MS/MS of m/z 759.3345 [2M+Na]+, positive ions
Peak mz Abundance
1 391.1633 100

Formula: C21H24N2O4. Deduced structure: COc1ccccc1CN(C)C(=O)C1CC(=O)N(c2ccccc2OC)C1. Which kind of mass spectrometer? Bruker timsTOF Pro 2. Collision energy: 60 eV. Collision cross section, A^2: 267.0.
